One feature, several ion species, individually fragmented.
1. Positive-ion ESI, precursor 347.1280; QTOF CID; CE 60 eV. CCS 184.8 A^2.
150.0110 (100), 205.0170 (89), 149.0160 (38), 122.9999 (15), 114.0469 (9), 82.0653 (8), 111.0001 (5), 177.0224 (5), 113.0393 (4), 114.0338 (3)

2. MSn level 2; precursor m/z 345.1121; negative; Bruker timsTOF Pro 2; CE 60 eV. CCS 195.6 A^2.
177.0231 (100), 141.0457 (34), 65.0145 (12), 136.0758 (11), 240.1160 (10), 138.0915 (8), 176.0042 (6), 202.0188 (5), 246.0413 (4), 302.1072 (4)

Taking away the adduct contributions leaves 346.1207 from 347.1280 as [M+H]+; 346.1194 from 345.1121 as [M-H]-.
{"formula": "C17H19ClN4O2", "fragments": "from the [M-H]- precursor, 240.1160 C14H14N3O-; 177.0231 C9H6ClN2-; 141.0457 C9H5N2-; 136.0758 C8H10NO-; 65.0145 C3HN2-", "name": "2-{1-[5-(2-chlorophenyl)-1H-pyrazole-3-carbonyl]piperidin-4-yl}acetamide", "smiles": "NC(=O)CC1CCN(C(=O)c2cc(-c3ccccc3Cl)[nH]n2)CC1"}
